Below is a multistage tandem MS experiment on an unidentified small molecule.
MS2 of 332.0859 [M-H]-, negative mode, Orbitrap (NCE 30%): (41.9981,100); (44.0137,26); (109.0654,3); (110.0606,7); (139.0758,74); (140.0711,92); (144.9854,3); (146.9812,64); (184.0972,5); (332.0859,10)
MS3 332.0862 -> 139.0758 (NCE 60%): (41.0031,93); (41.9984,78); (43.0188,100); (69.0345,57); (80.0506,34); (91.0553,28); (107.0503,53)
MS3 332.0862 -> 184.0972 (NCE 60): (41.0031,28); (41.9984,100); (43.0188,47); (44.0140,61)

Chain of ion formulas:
C15H17ClF2NO3- -(C7H6ClF2NO)-> C8H11O2-
C15H17ClF2NO3- -(C6H3ClF2)-> C9H14NO3-
formula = C15H18ClF2NO3
smiles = O=C(NC(CCO)C1CCOCC1)c1cc(F)c(F)cc1Cl
